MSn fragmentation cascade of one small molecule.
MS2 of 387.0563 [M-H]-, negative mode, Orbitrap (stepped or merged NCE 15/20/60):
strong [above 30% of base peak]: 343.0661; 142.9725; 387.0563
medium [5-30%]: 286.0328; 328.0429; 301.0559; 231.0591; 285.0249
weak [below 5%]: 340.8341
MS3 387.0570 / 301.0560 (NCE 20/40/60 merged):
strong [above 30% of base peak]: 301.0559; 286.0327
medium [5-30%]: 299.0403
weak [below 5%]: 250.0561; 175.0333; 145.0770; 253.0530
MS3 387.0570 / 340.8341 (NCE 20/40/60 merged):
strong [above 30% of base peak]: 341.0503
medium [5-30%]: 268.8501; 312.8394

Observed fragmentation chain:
C19H16ClN2O3S-, minus C3H2O3 gives C16H14ClN2S-
formula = C19H17ClN2O3S
class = Indoles and derivatives / Indolyl carboxylic acids and derivatives
smiles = CC(=O)Nc1cccc2c1c(Sc1ccc(Cl)cc1)c(C)n2CC(=O)O
